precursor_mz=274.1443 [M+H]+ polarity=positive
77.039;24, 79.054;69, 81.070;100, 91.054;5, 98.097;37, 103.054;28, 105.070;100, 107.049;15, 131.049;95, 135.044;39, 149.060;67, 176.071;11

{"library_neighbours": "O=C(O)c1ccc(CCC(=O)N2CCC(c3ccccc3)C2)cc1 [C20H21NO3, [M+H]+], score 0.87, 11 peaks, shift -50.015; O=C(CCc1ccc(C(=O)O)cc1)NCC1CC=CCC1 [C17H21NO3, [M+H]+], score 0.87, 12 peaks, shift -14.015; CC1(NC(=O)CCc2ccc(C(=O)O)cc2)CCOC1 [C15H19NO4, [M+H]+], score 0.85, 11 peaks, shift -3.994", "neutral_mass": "273.1365", "formula": "C16H19NO3", "fragments": "149.060 C9H9O2+; 135.044 C8H7O2+; 131.049 C9H7O+; 105.070 C8H9+; 103.054 C8H7+; 98.097 C6H12N+; 81.070 C6H9+; 79.054 C6H7+", "rdbe": "8", "smiles": "O=C(CCc1ccc(C(=O)O)cc1)NCC1CC=CC1", "name": "4-(2-{[(cyclopent-3-en-1-yl)methyl]carbamoyl}ethyl)benzoic acid", "instrument": "Bruker timsTOF Pro 2", "collision_energy": "40 eV", "ccs": "168.4"}
